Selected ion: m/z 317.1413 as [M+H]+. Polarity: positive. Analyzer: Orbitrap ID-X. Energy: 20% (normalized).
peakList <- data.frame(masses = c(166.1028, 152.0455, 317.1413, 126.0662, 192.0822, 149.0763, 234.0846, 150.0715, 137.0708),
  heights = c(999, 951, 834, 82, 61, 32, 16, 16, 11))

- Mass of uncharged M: 316.1336
- Any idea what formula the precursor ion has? C16H18FN4O2+
- Assign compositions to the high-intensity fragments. 166.1028 C10H13FN+, 152.0455 C6H6N3O2+, 126.0662 C5H8N3O+
- Which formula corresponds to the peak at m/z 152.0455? C6H6N3O2+
- Lost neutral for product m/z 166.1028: C6H5N3O2
- Formula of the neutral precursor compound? C16H17FN4O2
- Index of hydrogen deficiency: 10
- What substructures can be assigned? methoxy, urea, benzene ring, pyrimidine, aryl fluoride
- SMILES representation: C1CN(C(=O)Nc2cc(OC)ncn2)C(C)c2c(F)cccc21
